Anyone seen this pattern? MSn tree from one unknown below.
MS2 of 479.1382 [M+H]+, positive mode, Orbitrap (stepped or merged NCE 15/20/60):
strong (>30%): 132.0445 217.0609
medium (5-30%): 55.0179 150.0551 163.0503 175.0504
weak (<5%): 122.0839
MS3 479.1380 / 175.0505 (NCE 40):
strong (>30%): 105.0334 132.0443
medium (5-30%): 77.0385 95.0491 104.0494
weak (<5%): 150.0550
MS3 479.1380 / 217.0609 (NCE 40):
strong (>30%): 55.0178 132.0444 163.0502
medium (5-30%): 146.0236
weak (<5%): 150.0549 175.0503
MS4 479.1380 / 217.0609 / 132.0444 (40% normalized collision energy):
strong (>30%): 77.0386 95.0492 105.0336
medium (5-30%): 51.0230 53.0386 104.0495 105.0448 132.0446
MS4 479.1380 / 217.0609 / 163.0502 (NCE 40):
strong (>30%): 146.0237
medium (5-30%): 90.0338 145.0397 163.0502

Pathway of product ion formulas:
C24H23N4O5S+, minus C15H16N2O3S gives C9H7N2O2+
C24H23N4O5S+, minus C13H14N2O2S gives C11H9N2O3+, minus C3H3NO2 gives C8H6NO+
C24H23N4O5S+, minus C13H14N2O2S gives C11H9N2O3+, minus C3H2O gives C8H7N2O2+
Best-fit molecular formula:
C24H22N4O5S
Give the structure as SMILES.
Cc1ccc(NC(=O)CCn2c(=O)[nH]c(=O)c3ccccc32)cc1NS(=O)(=O)c1ccccc1
